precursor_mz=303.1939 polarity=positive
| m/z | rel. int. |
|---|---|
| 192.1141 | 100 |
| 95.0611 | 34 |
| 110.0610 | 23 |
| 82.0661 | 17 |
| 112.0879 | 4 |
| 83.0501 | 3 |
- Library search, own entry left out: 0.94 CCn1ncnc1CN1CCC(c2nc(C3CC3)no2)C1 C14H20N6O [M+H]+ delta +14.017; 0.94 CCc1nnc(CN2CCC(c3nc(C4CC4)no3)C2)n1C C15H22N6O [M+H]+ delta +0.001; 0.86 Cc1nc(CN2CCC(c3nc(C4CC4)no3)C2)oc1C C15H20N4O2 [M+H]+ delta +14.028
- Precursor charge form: [M+H]+
- Top-ranked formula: C15H22N6O
- Structure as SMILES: c1(C)nnc(CN2CCC(c3nc(C4CC4)no3)C2)n1CC
- Instrument: Bruker timsTOF Pro 2
- CE: 40 eV
